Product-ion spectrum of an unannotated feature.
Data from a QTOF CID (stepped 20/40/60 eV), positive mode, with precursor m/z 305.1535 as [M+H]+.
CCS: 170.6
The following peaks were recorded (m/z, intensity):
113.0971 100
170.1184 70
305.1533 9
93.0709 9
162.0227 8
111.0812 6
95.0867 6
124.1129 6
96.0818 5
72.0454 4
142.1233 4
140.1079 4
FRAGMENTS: 170.1184 C9H16NO2+, 162.0227 C5H8NO3S+, 124.1129 C8H14N+, 113.0971 C7H13O+, 111.0812 C7H11O+, 96.0818 C6H10N+, 95.0867 C7H11+, 93.0709 C7H9+
FORMULA: C13H24N2O4S
RDBE: 3
NAME: N-methyl-N-[2-(oxan-4-yl)ethyl]-1,1-dioxo-1lambda6-thiomorpholine-4-carboxamide
SMILES: O=S1(=O)CCN(C(=O)N(C)CCC2CCOCC2)CC1
